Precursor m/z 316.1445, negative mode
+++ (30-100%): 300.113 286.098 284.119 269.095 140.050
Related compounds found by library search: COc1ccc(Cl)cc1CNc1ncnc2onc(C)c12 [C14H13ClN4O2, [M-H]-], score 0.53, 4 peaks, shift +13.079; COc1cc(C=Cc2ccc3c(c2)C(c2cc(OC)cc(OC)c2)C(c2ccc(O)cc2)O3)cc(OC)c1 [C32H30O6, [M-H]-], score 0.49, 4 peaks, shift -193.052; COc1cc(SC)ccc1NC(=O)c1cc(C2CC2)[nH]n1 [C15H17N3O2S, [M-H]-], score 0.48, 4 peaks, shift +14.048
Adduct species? [M-H]-
Monoisotopic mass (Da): 317.1528
Deduce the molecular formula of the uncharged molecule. C20H19N3O
Which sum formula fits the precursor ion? C20H18N3O-
Can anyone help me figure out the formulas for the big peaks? 300.113 C19H14N3O-; 286.098 C18H12N3O-; 284.119 C19H14N3-
Which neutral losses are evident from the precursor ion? CH4O (methanol) to 284.119
What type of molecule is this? Organoheterocyclic compounds > Pyrroles > Substituted pyrroles
What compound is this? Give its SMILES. COc1cc(=C2C=c3ccccc3=N2)[nH]c1=Cc1[nH]c(C)cc1C
Proposed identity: Obatoclax
Which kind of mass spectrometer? Orbitrap ID-X
Collision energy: NCE 60
